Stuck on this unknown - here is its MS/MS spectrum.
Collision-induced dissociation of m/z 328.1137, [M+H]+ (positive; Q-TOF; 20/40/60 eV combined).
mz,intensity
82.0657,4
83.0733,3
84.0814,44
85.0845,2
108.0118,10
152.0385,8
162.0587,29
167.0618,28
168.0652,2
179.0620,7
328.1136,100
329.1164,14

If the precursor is [M+H]+, then M = 328.1137 - 1.0073 = 327.1064 Da.
58 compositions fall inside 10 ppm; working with C14H18FN3O3S (+3.5 ppm; RDBE 7).
Given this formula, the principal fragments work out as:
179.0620 C9H8FN2O+, loss of C5H11NO2S
167.0618 C8H8FN2O+, loss of C6H11NO2S
162.0587 C6H12NO2S+, loss of C8H7FN2O
108.0118 C2H6NO2S+, loss of C12H13FN2O
84.0814 C5H10N+, loss of C9H9FN2O3S; tetrahydropyridinium (piperidine type)
83.0733 C5H9N+, loss of C9H10FN2O3S
82.0657 C5H8N+, loss of C9H11FN2O3S
Matched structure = 4-fluoro-N-(1-methanesulfonylpiperidin-4-yl)-N-methyl-1,3-benzoxazol-2-amine, C14H18FN3O3S, CS(=O)(=O)N1CCC(N(C)c2nc3c(F)cccc3o2)CC1
